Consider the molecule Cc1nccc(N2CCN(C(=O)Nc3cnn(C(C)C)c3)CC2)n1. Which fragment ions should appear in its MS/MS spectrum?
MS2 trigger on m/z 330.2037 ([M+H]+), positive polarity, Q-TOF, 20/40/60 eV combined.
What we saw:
abundant (over 30%): m/z 330.2046	179.1299	136.0876
less abundant (5 to 30%): m/z 205.1093	95.0609	162.1036	110.0356	109.0766	93.0453
low abundance (up to 5%): m/z 152.0826	163.0996	110.0717	122.0719	123.0840
Collision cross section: 178.8
